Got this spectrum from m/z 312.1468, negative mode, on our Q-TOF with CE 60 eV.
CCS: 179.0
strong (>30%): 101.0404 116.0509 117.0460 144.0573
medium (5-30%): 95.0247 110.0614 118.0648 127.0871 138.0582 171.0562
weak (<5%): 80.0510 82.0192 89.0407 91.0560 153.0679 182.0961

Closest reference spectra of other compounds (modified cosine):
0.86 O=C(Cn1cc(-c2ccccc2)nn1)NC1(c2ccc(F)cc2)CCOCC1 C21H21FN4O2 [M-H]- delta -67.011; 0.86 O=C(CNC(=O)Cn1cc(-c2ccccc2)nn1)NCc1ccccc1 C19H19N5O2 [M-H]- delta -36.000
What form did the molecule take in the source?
[M-H]-
Proposed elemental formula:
C16H19N5O2
Structural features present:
amide, benzene ring
Resolved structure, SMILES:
NC(=O)C1(NC(=O)Cn2cc(-c3ccccc3)nn2)CCCC1
Putative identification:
1-[2-(4-phenyl-1H-1,2,3-triazol-1-yl)acetamido]cyclopentane-1-carboxamide
